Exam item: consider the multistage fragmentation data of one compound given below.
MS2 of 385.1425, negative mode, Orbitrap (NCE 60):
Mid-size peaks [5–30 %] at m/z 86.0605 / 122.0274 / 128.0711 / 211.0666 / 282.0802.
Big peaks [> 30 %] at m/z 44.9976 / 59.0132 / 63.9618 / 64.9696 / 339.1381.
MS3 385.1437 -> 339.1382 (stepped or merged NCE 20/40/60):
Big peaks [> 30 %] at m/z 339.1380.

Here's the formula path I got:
C17H25N2O6S- -(CH2O2)-> C16H23N2O4S-
So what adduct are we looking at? [M+HCOO]-. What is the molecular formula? C16H24N2O4S. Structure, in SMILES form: CCCNS(=O)(=O)c1ccc(CCC(=O)N2CCOCC2)cc1.
